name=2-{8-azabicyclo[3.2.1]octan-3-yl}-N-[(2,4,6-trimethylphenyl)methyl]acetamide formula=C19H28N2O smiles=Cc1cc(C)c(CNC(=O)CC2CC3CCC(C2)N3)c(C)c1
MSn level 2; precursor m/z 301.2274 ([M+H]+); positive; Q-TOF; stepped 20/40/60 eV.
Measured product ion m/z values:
133.1021 (100), 152.1079 (63), 301.2282 (46), 105.0706 (12), 91.0548 (7), 117.0706 (5), 93.0706 (4), 284.2015 (4), 118.0781 (4)
